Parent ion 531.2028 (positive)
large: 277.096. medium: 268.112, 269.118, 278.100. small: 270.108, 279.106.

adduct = [2M+Na]+
formula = C12H15FN2O3
fragments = 277.096 C12H15FN2NaO3+
instrument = Bruker timsTOF Pro 2
collision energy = 20 eV
ccs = 222.9
